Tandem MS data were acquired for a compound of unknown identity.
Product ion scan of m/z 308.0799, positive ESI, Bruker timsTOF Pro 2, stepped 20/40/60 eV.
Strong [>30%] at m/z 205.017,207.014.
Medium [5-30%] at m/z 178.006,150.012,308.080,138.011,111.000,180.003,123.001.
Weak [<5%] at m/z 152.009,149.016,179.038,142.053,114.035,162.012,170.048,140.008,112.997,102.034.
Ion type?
[M+H]+
Predicted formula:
C14H14ClN3O3
Enter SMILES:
COC(=O)C(C)NC(=O)c1c[nH]nc1-c1ccccc1Cl
